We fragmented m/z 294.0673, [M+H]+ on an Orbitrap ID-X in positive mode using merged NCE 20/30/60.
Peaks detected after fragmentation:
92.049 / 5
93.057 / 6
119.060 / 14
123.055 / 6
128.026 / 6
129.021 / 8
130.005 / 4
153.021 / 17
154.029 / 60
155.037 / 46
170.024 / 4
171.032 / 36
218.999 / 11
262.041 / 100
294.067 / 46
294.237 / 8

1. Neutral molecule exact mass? 293.0601
2. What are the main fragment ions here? 262.041 C9H13ClN3O2S+, 218.999 C7H8ClN2O2S+, 155.037 C7H8ClN2+, 153.021 C7H6ClN2+, 119.060 C7H7N2+
3. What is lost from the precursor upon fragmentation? CH4O (methanol) to 262.041
4. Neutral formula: C10H16ClN3O3S
5. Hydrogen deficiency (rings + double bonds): 4
6. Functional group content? methoxy; aniline nitrogen; sulfonamide; pyridine; aryl chloride
7. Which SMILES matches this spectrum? CCNc1ncc(S(=O)(=O)NCCOC)cc1Cl
